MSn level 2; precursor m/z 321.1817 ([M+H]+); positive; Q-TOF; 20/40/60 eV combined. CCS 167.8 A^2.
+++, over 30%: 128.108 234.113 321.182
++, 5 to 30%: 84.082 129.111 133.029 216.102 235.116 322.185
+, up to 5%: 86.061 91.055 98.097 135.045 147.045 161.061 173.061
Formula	C17H24N2O4
Smiles	CC(CN1CCOCC1)N1CCOc2c(cccc2C(=O)O)C1
